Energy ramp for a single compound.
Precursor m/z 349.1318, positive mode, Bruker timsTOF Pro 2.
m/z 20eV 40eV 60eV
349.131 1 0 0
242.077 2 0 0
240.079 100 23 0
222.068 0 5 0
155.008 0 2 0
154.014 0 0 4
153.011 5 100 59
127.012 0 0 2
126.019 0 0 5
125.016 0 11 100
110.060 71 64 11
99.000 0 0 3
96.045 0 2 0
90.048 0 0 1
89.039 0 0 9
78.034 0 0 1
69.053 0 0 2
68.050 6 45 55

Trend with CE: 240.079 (C12H15ClNO2+) dominant early, 125.016 (C7H6Cl+) dominant late.
ADDUCT	[M+H]+
FORMULA	C18H21ClN2O3
SMILES	Cc1noc(C)c1COC1CCN(C(=O)c2cccc(Cl)c2C)C1
